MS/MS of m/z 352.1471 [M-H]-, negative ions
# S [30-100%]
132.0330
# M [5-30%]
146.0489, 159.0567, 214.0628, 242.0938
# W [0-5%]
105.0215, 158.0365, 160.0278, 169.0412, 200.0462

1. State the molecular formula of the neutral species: C20H20FN3O2
2. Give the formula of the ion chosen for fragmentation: C20H19FN3O2-
3. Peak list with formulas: 242.0938 C13H12N3O2-, 214.0628 C11H8N3O2-, 132.0330 C7H4N2O-
4. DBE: 12
5. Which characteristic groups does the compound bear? amide, benzene ring, imidazole, aryl fluoride
6. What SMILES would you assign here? O=C(c1ccc2[nH]c(=O)[nH]c2c1)N(Cc1cccc(F)c1)C1CCCC1
7. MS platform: Bruker timsTOF Pro 2
8. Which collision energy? 60 eV
9. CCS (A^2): 193.6
